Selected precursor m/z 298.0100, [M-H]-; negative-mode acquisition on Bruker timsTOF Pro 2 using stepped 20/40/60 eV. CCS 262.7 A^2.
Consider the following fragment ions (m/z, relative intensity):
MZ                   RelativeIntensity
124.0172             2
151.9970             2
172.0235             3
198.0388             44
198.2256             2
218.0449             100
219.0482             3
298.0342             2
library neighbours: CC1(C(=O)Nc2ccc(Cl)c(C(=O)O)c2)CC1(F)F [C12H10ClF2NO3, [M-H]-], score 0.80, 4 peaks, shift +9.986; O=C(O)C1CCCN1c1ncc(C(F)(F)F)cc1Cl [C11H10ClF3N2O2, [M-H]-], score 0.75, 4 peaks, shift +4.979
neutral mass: 299.0183
formula: C13H11ClFNO2S
rdbe: 8
groups: carboxylic acid; benzene ring; thiazole; aryl fluoride; aryl chloride
smiles: CC(C)(C(=O)O)c1csc(-c2c(F)cccc2Cl)n1
